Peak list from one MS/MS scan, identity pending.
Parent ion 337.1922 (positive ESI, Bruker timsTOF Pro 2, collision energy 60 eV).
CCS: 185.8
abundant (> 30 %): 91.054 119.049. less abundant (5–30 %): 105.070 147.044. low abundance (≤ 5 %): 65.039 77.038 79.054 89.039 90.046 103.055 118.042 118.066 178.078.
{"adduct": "[M+H]+", "precursor_ion": "C21H25N2O2+", "fragments": "147.044 C9H7O2+, 119.049 C8H7O+, 105.070 C8H9+, 91.054 C7H7+, 65.039 C5H5+", "formula": "C21H24N2O2", "smiles": "O=C(NCc1ccccc1CN1CCCC1)c1ccc2c(c1)COC2"}
